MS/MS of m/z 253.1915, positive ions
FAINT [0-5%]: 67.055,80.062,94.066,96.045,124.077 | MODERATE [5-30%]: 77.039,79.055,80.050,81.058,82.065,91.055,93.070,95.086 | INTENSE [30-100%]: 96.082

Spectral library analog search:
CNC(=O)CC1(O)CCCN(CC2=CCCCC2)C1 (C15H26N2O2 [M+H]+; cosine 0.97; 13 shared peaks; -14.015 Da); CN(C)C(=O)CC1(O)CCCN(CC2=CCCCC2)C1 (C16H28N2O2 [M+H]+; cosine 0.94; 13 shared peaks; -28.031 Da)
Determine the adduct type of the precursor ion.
[M+H]+
Neutral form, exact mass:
252.1838
Assigned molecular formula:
C14H24N2O2
Neutral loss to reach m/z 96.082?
C8H15NO2
Which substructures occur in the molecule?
amide; alcohol; tertiary amine; piperidine
Deduced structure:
NC(=O)CC1(O)CCCN(CC2=CCCCC2)C1
Instrument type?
Bruker timsTOF Pro 2
CE:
60 eV
Collision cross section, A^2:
159.2
